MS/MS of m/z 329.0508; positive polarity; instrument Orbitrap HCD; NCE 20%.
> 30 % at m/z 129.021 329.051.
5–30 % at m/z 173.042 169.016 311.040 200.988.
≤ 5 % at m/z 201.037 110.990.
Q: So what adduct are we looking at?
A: [M+H]+
Q: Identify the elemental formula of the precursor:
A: C17H14ClN2OS+
Q: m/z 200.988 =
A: C7H6ClN2OS+
Q: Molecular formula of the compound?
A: C17H13ClN2OS
Q: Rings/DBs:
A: 12
Q: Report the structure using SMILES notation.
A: O=C(CSc1ccc2ccccc2c1)Nc1ccc(Cl)cn1
